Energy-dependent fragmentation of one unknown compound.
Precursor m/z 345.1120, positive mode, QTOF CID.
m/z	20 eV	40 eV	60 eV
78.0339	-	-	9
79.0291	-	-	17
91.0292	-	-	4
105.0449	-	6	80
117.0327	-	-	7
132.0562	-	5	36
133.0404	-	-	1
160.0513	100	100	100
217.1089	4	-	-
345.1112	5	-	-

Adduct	[M+H]+
Fragments	160.0513 C8H6N3O+, 132.0562 C7H6N3+
Formula	C17H17ClN4O2
Smiles	c1cc(OC(C)CNC(=O)c2c(C)nn3cccnc23)ccc1Cl
